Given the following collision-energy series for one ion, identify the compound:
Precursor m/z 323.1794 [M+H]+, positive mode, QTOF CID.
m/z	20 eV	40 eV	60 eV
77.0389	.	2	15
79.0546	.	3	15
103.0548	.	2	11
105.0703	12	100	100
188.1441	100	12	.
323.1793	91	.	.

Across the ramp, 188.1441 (C13H18N+) is the base peak at the low end and 105.0703 (C8H9+) at the high end.
Formula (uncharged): C17H26N2O2S. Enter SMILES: Cc1cccc(CN2CCC(N3CCS(=O)(=O)CC3)CC2)c1. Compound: 4-{1-[(3-methylphenyl)methyl]piperidin-4-yl}-1lambda6-thiomorpholine-1,1-dione.
